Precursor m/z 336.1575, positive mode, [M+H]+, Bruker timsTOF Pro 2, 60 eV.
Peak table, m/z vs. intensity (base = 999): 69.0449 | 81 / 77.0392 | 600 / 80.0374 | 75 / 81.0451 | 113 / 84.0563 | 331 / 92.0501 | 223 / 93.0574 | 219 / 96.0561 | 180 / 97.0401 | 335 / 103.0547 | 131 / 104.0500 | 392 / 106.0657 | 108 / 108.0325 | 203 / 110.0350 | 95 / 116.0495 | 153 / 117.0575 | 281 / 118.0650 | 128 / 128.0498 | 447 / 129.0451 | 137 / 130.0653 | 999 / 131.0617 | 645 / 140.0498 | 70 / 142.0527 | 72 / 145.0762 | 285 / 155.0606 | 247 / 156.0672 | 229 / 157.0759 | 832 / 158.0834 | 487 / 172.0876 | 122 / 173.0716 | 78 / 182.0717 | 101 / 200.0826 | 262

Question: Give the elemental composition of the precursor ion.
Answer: C17H18N7O+
Question: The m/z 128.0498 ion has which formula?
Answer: C9H6N+
Question: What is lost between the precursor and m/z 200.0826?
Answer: C6H8N4
Question: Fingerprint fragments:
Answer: 77.0392 = phenyl
Question: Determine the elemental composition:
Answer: C17H17N7O
Question: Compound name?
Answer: 1-[1-(2-cyanoethyl)-1H-pyrazol-3-yl]-3-(3-methyl-1-phenyl-1H-pyrazol-4-yl)urea
Question: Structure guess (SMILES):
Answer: Cc1nn(-c2ccccc2)cc1NC(=O)Nc1ccn(CCC#N)n1
